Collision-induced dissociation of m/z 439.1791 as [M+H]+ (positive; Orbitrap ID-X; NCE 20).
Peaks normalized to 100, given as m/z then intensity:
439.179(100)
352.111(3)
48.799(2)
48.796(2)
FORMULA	C23H26N4O3S
GROUPS	amide, methoxy, benzene ring, pyridine, piperidine, morpholine, thiazole
SMILES	COc1ccc(-c2ccc3nc(N4CCC(C(=O)N5CCOCC5)CC4)sc3n2)cc1
NAME	4-{1-[5-(4-METHOXYPHENYL)-[1,3]THIAZOLO[5,4-B]PYRIDIN-2-YL]PIPERIDINE-4-CARBONYL}MORPHOLINE
